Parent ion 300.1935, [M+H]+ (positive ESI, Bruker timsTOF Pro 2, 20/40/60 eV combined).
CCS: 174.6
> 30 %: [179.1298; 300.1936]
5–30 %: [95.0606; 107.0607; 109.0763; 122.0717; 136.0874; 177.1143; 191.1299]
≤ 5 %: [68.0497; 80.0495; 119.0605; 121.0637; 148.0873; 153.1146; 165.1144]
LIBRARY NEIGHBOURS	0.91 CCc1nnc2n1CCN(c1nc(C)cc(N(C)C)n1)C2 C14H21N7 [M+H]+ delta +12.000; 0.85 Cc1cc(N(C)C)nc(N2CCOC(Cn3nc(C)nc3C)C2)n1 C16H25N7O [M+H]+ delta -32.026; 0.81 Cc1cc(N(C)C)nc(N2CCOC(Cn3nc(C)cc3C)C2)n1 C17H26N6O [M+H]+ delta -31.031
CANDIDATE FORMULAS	C15H21N7 (+1.3 ppm), C14H26ClN5 (-4.8 ppm), C14H25N3O4 (+5.7 ppm); 15 CHNOPSFCl formulas within 10 ppm
FORMULA	C15H21N7
FRAGMENTS	191.1299 C10H15N4+, 179.1298 C9H15N4+, 177.1143 C9H13N4+, 136.0874 C7H10N3+, 122.0717 C6H8N3+
SMILES	Cc1cc(N(C)C)nc(N2CCn3c(nnc3C3CC3)C2)n1
